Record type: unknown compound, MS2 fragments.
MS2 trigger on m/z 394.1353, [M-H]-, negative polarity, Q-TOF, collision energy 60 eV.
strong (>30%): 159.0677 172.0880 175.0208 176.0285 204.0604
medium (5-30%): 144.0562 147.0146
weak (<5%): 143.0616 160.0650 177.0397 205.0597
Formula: C20H21N5O2S
Smiles: CCn1c(SCC(=O)NC(=O)NCc2ccccc2)nnc1-c1ccccc1
Name: 1-benzyl-3-{2-[(4-ethyl-5-phenyl-4H-1,2,4-triazol-3-yl)sulfanyl]acetyl}urea
